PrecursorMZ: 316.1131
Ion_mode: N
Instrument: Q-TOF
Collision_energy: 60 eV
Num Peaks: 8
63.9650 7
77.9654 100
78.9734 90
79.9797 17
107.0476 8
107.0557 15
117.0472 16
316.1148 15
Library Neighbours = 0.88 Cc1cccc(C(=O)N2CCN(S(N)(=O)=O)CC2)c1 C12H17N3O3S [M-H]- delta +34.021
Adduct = [M-H]-
Candidate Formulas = C10H25Cl2N5S (-1.2 ppm), C16H19N3O2S (+1.8 ppm), C10H19ClF3N5O (-8.3 ppm); 48 CHNOPSFCl formulas within 10 ppm
Formula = C16H19N3O2S
Smiles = NS(=O)(=O)c1cccnc1N1CCC(Cc2ccccc2)C1
